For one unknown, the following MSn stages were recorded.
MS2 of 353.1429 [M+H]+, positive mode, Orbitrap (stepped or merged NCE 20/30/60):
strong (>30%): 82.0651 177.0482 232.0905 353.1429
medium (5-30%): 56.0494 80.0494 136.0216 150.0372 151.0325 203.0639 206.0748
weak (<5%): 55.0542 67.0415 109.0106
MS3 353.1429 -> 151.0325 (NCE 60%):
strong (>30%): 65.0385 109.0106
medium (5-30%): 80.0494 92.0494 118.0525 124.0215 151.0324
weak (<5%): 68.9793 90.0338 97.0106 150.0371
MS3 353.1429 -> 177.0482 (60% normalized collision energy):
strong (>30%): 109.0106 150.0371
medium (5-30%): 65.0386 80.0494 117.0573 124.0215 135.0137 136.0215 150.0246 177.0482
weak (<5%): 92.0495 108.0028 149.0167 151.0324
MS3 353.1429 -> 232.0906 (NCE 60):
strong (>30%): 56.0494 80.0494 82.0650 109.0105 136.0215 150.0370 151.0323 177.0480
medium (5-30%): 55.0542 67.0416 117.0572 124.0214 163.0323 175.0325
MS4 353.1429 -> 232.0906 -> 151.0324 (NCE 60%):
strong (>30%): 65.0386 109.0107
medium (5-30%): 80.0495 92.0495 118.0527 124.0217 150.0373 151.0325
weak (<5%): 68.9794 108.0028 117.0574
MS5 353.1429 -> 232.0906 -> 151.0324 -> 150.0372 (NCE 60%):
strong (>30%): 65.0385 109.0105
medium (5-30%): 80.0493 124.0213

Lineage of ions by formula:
C19H21N4OS+ -(C12H14N2O)-> C7H7N2S+
C19H21N4OS+ -(C10H12N2O)-> C9H9N2S+
C19H21N4OS+ -(C7H7NO)-> C12H14N3S+ -(C5H7N)-> C7H7N2S+
Question: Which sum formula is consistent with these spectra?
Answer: C19H20N4OS
Question: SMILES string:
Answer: O=C(CN1CCN(c2nc3ccccc3s2)CC1)Nc1ccccc1
